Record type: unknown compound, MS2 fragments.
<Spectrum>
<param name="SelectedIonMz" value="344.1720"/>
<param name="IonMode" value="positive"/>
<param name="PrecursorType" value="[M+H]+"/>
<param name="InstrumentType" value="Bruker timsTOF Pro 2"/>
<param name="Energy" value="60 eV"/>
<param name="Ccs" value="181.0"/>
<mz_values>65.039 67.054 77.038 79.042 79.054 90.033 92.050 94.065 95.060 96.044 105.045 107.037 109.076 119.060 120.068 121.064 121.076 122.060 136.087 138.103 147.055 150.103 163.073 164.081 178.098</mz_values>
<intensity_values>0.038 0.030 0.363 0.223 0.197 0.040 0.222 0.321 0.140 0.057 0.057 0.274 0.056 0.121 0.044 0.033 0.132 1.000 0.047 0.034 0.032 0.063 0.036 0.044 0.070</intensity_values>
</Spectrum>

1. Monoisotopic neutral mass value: 343.1644
2. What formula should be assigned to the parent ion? C17H22N5O3+
3. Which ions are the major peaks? 122.060 C7H8NO+; 94.065 C6H8N+; 92.050 C6H6N+; 79.042 C5H5N+; 77.038 C6H5+
4. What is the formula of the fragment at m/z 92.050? C6H6N+
5. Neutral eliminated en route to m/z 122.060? C10H14N4O2
6. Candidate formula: C17H21N5O3
7. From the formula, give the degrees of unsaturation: 10
8. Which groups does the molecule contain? amide, lactam, methoxy, pyridine, pyrazole
9. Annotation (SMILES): COc1cccc(CC(=O)NC2CC(=O)N(C)C2c2ccnn2C)n1
